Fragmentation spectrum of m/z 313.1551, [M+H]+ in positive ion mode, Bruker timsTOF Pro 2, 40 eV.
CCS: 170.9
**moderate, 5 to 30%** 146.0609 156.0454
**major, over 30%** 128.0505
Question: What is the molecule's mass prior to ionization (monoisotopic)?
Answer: 312.1474
Question: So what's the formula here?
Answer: C18H20N2O3
Question: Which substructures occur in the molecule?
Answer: carboxylic acid, amide, benzene ring, pyridine, piperidine
Question: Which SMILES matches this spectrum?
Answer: O=C(O)CCC1CCCN(C(=O)c2cc3ccccc3cn2)C1
